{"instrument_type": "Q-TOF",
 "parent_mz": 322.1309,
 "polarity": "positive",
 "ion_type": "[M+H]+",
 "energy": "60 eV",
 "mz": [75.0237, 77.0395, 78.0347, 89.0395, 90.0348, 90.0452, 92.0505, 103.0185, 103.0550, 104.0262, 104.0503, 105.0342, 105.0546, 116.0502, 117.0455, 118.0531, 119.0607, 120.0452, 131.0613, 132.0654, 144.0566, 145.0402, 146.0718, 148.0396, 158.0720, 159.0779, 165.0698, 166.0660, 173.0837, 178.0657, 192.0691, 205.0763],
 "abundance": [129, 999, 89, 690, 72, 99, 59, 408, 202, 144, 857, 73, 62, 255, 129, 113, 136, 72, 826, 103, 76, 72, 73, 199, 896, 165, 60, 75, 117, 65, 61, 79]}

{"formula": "C17H15N5O2", "smiles": "NC(=O)c1ccc(C(=O)NCc2cccc(-n3cncn3)c2)cc1", "name": "N1-{[3-(1H-1,2,4-triazol-1-yl)phenyl]methyl}benzene-1,4-dicarboxamide"}
